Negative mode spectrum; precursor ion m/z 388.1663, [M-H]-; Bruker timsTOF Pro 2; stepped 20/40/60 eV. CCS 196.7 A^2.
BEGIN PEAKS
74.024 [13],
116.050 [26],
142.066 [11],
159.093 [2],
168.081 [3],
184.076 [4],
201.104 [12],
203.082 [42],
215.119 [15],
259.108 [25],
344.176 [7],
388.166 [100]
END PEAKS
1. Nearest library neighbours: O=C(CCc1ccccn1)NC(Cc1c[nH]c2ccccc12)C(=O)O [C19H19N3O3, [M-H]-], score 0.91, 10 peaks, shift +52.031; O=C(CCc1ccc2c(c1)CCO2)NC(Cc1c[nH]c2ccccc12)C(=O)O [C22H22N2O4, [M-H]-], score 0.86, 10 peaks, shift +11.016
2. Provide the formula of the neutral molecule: C23H23N3O3
3. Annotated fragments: 259.108 C14H15N2O3-; 203.082 C11H11N2O2-; 116.050 C8H6N-
4. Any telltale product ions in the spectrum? 74.024 = glycinate
5. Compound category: Carboxylic acids and derivatives
6. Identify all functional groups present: carboxylic acid, amide, benzene ring, indole
7. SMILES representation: O=C(CCCc1c[nH]c2ccccc12)NC(Cc1c[nH]c2ccccc12)C(=O)O
